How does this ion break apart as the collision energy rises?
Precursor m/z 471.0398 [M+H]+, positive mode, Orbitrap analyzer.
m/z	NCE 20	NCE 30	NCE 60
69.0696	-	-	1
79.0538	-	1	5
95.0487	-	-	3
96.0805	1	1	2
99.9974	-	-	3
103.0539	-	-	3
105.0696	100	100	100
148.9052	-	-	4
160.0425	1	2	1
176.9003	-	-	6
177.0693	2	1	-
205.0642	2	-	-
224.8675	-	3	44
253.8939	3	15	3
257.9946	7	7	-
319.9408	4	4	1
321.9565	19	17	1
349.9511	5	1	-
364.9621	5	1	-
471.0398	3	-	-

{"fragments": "321.9565 C10H13BrNO2S2+; 253.8939 C5H5BrNO2S2+; 224.8675 C4H2BrO2S2+; 105.0696 C8H9+", "formula": "C19H23BrN2O3S2", "smiles": "Cc1ccccc1CNC(=O)C1(C)CCN(S(=O)(=O)c2ccc(Br)s2)CC1", "name": "1-[(5-BROMOTHIOPHEN-2-YL)SULFONYL]-4-METHYL-N-[(2-METHYLPHENYL)METHYL]PIPERIDINE-4-CARBOXAMIDE"}
